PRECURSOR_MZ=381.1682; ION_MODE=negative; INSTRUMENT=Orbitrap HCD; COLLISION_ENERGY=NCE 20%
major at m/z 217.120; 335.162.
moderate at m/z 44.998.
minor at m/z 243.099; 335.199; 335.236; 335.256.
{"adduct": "[M+HCOO]-", "formula": "C18H20N6O", "fragments": "335.162 C18H19N6O-, 217.120 C10H13N6-", "neutral_losses": "CH2O2 (formic acid from the adduct) to 335.162", "rdbe": "12", "smiles": "O=C(Cc1ccccc1)NCCNc1cc(-n2cccn2)nc(C)n1"}
